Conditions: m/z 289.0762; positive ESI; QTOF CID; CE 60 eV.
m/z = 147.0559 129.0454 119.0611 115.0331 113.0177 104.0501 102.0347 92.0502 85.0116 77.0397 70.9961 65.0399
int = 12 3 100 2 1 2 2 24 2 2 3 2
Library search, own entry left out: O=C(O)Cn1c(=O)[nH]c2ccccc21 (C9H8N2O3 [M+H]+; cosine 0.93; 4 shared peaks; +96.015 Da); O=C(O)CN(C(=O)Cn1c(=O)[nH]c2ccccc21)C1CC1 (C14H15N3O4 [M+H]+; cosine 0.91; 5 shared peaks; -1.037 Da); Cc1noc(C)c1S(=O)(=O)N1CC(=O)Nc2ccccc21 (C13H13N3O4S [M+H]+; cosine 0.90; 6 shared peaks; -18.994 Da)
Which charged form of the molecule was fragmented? [M+H]+
Possible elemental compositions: C13H12N4O2S (+2.9 ppm), C9H20O6S2 (-4.2 ppm), C8H18FN2O4PS (-6.8 ppm); 50 CHNOPSFCl formulas within 10 ppm
What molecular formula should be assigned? C13H12N4O2S
Label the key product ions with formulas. 147.0559 C8H7N2O+; 119.0611 C7H7N2+; 92.0502 C6H6N+
rdbe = 10
Structural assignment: CCc1nnsc1C(=O)N1CC(=O)Nc2ccccc21
